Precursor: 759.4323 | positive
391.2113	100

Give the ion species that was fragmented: [2M+Na]+. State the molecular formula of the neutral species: C21H28N4O2. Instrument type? Bruker timsTOF Pro 2. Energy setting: 40 eV. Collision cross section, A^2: 275.6.
